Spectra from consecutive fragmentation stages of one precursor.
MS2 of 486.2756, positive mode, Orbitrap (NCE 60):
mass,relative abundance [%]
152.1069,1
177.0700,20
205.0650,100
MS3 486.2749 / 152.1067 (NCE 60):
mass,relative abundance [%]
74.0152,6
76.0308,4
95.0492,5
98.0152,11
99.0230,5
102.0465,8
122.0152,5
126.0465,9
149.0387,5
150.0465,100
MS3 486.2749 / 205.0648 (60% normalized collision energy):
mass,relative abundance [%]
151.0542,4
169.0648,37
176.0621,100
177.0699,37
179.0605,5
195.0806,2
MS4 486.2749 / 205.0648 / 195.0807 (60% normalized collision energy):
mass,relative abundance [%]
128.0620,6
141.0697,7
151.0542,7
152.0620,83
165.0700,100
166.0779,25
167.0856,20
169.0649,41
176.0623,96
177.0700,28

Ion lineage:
C30H36N3O3+, minus C21H22N2O2 gives C9H14NO+
C30H36N3O3+, minus C15H27N3O2 gives C15H9O+
{"adduct": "[M+H]+", "formula": "C30H35N3O3", "smiles": "O=C(c1c2ccccc2cc2ccccc12)N1CCC(N2CCCC(C(=O)N3CCOCC3)C2)CC1"}
